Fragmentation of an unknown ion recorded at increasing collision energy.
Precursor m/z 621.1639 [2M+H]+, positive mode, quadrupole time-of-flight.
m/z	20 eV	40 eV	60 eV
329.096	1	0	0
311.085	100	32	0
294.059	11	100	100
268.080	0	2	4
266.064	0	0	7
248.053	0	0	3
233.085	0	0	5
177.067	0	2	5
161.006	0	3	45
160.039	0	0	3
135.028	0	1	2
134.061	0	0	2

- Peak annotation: 294.059 C17H12NO2S+; 161.006 C9H5OS+
- Which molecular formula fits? C17H14N2O2S
- Candidate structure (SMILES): Cc1ccc(C(N)=O)cc1NC(=O)c1csc2ccccc12
- So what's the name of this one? N-(5-carbamoyl-2-methylphenyl)-1-benzothiophene-3-carboxamide
